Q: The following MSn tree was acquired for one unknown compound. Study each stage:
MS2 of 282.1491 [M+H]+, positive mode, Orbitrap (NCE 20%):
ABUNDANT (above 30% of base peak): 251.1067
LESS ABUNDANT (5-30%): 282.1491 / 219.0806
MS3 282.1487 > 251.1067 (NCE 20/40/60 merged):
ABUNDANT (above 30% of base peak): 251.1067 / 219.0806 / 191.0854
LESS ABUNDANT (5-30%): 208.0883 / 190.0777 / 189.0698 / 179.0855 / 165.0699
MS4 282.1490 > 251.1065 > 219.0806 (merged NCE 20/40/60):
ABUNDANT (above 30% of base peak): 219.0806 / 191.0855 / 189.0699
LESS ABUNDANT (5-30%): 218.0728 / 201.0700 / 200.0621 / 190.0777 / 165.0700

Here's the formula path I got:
C18H20NO2+ -(CH5N)-> C17H15O2+ -(CH4O)-> C16H11O+
Formula: C18H19NO2
Name: (-)-Lirinidine
Smiles: COc1cc2c3c(c1O)-c1ccccc1CC3N(C)CC2
